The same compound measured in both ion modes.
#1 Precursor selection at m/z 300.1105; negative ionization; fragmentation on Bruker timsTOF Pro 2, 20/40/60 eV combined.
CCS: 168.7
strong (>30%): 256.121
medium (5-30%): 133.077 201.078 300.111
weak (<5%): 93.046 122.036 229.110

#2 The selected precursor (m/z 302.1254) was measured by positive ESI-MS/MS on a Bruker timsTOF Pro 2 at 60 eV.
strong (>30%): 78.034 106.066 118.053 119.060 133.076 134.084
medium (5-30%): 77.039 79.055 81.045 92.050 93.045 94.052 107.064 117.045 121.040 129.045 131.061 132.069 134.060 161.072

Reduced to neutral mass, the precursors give 301.1178 from 300.1105 as [M-H]-; 301.1181 from 302.1254 as [M+H]+.
1. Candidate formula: C14H15N5O3
2. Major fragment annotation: from the [M-H]- precursor, 256.121 C13H14N5O-, 201.078 C10H9N4O-, 133.077 C8H9N2-
3. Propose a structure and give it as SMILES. O=C(O)Cn1cc(NC(=O)c2ccc(NC3CC3)nc2)cn1
4. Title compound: 2-{4-[6-(cyclopropylamino)pyridine-3-amido]-1H-pyrazol-1-yl}acetic acid
